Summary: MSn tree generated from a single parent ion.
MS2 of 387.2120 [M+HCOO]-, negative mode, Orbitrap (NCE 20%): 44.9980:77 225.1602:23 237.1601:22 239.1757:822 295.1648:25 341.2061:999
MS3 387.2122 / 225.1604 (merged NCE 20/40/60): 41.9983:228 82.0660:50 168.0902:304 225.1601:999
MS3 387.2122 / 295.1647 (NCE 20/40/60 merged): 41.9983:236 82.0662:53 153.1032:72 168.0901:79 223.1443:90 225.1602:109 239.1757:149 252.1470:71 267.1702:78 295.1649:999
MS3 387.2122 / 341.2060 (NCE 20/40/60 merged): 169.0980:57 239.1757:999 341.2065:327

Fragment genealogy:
C18H31N2O7-, minus C6H10O5 gives C12H21N2O2-
C18H31N2O7-, minus C3H8O3 gives C15H23N2O4-
C18H31N2O7-, minus CH2O2 gives C17H29N2O5-
FORMULA	C17H30N2O5
CLASS	Oxirane carboxylic acids and derivatives
SMILES	CCOC(=O)C1OC1C(=O)NC(CC(C)C)C(=O)NCCC(C)C
NAME	Aloxistatin
